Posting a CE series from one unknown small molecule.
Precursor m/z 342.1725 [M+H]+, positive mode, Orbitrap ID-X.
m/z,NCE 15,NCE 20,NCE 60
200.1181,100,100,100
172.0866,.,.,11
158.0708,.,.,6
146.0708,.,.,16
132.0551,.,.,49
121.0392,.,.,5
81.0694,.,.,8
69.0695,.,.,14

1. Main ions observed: 200.1181 C12H14N3+, 172.0866 C10H10N3+, 146.0708 C8H8N3+, 132.0551 C7H6N3+, 69.0695 C5H9+
2. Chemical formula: C18H20FN5O
3. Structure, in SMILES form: Cc1nc(C)c(F)c(OCC2CCN(c3cc(C#N)ccn3)CC2)n1
4. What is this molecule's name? 2-(4-{[(5-fluoro-2,6-dimethylpyrimidin-4-yl)oxy]methyl}piperidin-1-yl)pyridine-4-carbonitrile
